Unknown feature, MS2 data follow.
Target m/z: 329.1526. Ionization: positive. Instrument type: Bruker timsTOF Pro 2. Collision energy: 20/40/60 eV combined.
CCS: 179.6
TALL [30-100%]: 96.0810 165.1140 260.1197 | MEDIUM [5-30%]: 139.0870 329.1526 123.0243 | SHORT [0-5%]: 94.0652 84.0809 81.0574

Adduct [M+H]+ -> M = 329.1526 - 1.0073 = 328.1453 Da
Of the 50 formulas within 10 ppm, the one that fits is C16H17FN6O (+1.6 ppm, RDBE 11).
Assigned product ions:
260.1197 C14H15FN3O+, loss of C2H3N3
165.1140 C8H13N4+, loss of C8H5FN2O
96.0810 C6H10N+, loss of C10H8FN5O
Substructure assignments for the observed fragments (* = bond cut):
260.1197 *CC1CCCN1Cc1nnc(-c2ccc(F)cc2)o1
165.1140 *CN1CCCC1Cn1cncn1
96.0810 *CC1CCCN1C*
We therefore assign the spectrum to Fc1ccc(-c2nnc(CN3CCCC3Cn3cncn3)o2)cc1, a compound of formula C16H17FN6O.
